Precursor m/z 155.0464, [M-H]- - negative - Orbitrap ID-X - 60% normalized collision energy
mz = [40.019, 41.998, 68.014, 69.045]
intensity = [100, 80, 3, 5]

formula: C6H8N2O3
groups: carboxylic acid; pyrazole
smiles: CCn1[nH]c(C(=O)O)cc1=O
